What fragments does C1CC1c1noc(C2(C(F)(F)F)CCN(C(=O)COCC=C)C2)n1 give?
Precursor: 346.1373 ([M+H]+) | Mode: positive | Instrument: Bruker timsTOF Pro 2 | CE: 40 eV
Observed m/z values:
strong (>30%): 95.061 [C5H7N2+] 136.038 [C5H5F3N+] 137.022 138.053 [C5H7F3N+] 146.041 [C6H6F2NO+] 150.053 [C6H7F3N+] 208.089 260.102 [C11H13F3N3O+]
medium (5-30%): 109.040 [C5H5N2O+] 111.055 [C5H7N2O+] 118.046 [C5H6F2N+] 158.078 166.047 [C6H7F3NO+] 178.084 [C8H11F3N+] 196.059 [C7H9F3NO2+] 206.078 [C9H11F3NO+] 219.074 [C9H10F3N2O+] 228.094 246.086 [C10H11F3N3O+] 268.125 [C13H16F2N3O+]
CCS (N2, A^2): 175.9
